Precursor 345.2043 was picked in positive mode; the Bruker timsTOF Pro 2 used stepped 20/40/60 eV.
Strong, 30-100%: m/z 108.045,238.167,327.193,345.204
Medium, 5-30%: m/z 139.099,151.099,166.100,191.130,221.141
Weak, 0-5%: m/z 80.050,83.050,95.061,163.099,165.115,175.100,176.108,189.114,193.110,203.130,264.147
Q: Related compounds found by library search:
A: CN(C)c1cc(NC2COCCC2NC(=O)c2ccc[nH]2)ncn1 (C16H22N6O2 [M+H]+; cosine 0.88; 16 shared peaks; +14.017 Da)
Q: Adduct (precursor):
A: [M+H]+
Q: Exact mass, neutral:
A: 344.1961
Q: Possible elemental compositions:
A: C9H26ClFN10O (+1.9 ppm), C17H24N6O2 (+2.8 ppm), C21H28O4 (-5.0 ppm), C15H23F3N6 (+9.9 ppm); 38 CHNOPSFCl formulas within 10 ppm
Q: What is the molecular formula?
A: C17H24N6O2
Q: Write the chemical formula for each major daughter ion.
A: 327.193 C17H23N6O+, 238.167 C11H20N5O+, 221.141 C11H17N4O+, 191.130 C10H15N4+, 108.045 C6H6NO+
Q: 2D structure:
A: Cc1c[nH]cc1C(=O)NC1CCOCC1Nc1cc(N(C)C)ncn1
Q: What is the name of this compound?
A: N-[(3S,4S)-3-{[6-(dimethylamino)pyrimidin-4-yl]amino}oxan-4-yl]-4-methyl-1H-pyrrole-3-carboxamide
